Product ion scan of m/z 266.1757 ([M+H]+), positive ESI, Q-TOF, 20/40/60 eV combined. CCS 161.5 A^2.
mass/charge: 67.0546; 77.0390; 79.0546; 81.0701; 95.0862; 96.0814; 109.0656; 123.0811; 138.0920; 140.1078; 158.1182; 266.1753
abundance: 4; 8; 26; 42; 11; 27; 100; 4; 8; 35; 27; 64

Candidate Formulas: C8H23N7OS (-0.2 ppm), C15H23NO3 (+2.4 ppm), C10H24ClN5O (+5.6 ppm), C9H24N5O2P (+6.3 ppm), C13H20FN5 (-7.0 ppm); 8 CHNOPSFCl formulas within 10 ppm
Formula: C15H23NO3
Fragments: 158.1182 C8H16NO2+, 140.1078 C8H14NO+, 109.0656 C7H9O+, 96.0814 C6H10N+, 81.0701 C6H9+
Smiles: O=C(O)CCC1CCCN(C(=O)C2C3CCCC32)C1
